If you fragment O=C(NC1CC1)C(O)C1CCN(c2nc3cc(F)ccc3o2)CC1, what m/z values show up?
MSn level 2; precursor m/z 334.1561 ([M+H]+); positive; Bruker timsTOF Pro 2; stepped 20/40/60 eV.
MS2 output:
Strong [above 30% of base peak] at m/z 249.104 [C13H14FN2O2+] 334.157 [C17H21FN3O3+].
Medium [5-30%] at m/z 153.046 [C7H6FN2O+] 165.047 [C8H6FN2O+] 231.093 [C13H12FN2O+].
Weak [below 5%] at m/z 111.025 138.035 [C7H5FNO+] 179.062 [C9H8FN2O+] 219.093 [C12H12FN2O+].
CCS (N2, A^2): 177.0
